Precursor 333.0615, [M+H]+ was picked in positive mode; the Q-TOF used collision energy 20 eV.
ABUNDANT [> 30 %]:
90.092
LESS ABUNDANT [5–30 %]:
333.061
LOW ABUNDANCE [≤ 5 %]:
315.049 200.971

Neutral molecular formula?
C13H18BrFN2O2
What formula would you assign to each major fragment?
90.092 C4H12NO+
What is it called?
1-[2-(3-bromo-4-fluorophenyl)ethyl]-3-[(2S)-1-hydroxybutan-2-yl]urea
What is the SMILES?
CCC(CO)NC(=O)NCCc1ccc(F)c(Br)c1
